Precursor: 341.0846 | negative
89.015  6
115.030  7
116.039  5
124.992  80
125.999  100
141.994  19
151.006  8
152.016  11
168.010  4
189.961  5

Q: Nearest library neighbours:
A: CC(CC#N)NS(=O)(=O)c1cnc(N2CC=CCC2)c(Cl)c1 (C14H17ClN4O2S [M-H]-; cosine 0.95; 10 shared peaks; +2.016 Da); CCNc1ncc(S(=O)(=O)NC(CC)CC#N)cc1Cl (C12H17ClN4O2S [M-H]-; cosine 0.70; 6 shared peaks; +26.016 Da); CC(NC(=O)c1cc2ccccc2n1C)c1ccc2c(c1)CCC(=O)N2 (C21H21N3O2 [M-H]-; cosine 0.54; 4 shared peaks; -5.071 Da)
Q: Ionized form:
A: [M-H]-
Q: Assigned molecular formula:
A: C14H19ClN4O2S
Q: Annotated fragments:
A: 151.006 C7H4ClN2-; 125.999 C5H3ClN2-; 124.992 C5H2ClN2-
Q: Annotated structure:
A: CC(CC#N)NS(=O)(=O)c1cnc(N2CCCCC2)c(Cl)c1
Q: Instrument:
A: Bruker timsTOF Pro 2
Q: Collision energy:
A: 60 eV
Q: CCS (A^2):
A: 181.2
